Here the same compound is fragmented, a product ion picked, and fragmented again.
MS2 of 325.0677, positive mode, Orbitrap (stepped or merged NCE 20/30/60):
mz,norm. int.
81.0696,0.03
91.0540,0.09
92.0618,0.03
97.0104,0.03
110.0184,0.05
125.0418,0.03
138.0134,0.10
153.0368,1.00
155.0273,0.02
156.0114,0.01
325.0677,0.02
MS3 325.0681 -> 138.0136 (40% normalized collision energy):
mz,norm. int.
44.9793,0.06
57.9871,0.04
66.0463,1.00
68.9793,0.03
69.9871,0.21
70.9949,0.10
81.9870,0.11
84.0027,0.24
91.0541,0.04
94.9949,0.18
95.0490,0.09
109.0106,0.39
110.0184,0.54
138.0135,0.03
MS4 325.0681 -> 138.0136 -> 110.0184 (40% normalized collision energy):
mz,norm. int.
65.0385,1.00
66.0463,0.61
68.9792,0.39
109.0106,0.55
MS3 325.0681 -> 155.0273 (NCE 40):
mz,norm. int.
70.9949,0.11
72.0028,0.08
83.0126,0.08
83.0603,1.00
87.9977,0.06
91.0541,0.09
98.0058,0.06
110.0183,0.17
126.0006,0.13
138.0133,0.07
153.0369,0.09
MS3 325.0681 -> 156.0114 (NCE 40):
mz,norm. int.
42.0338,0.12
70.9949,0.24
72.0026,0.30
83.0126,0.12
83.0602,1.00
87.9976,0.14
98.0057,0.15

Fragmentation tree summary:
C14H17N2O3S2+ -(C7H11N2O2S)-> C7H6OS+ -(CO)-> C6H6S+
C14H17N2O3S2+ -(C8H10O2S)-> C6H7N2OS+
C14H17N2O3S2+ -(C8H11NOS)-> C6H6NO2S+
1. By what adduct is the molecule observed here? [M+H]+
2. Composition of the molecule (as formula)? C14H16N2O3S2
3. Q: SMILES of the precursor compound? N(Cc1nc(C)c(C(=O)O)s1)C(=O)c1cc(C)c(CC)s1
